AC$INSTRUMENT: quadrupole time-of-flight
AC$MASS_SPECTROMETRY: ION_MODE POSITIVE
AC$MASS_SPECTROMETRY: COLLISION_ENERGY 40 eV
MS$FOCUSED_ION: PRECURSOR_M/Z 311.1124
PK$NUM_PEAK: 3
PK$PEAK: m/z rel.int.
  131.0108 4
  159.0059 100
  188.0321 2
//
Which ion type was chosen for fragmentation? [M+H]+. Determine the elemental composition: C14H13F3N4O. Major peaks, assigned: 159.0059 C7H2F3O+; 131.0108 C6H2F3+. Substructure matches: amide, benzene ring, piperidine, aryl fluoride. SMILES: O=C(c1ccc(F)c(F)c1F)N1CCC(n2ccnn2)CC1.
